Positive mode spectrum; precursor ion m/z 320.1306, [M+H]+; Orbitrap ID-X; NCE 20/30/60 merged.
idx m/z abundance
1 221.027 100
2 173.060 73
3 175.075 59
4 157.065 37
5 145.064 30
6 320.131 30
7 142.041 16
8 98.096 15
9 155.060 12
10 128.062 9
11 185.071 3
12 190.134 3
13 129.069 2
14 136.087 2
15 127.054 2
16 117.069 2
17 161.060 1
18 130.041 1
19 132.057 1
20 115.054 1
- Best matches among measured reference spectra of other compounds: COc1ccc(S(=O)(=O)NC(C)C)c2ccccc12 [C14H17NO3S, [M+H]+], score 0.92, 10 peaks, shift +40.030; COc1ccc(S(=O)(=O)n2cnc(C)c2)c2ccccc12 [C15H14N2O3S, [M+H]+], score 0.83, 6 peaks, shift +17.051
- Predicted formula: C17H21NO3S
- formula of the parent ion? C17H22NO3S+
- Give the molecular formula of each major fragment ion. 221.027 C11H9O3S+, 157.065 C11H9O+, 145.064 C10H9O+, 142.041 C10H6O+, 128.062 C10H8+, 98.096 C6H12N+
- What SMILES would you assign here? COc1ccc(S(=O)(=O)N2CCCC(C)C2)c2ccccc12
- Record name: methyl 4-[(3-methyl-1-piperidinyl)sulfonyl]-1-naphthyl ether
